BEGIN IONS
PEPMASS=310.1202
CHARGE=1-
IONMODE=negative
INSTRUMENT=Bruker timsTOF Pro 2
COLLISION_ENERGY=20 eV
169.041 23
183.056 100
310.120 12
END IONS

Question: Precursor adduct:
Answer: [M-H]-
Question: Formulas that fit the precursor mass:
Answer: C17H17N3O3 (+1.6 ppm), C9H22ClN7OS (-6.5 ppm), C12H23F2N3S2 (-8.6 ppm); 36 CHNOPSFCl formulas within 10 ppm
Question: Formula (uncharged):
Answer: C17H17N3O3
Question: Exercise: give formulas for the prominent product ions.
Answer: 183.056 C11H7N2O-, 169.041 C10H5N2O-
Question: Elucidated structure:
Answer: C1CCC(CNC(=O)Cn2cc(C#N)c(=O)c3ccccc32)O1
Question: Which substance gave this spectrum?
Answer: 2-(3-cyano-4-oxo-1,4-dihydroquinolin-1-yl)-N-[(oxolan-2-yl)methyl]acetamide
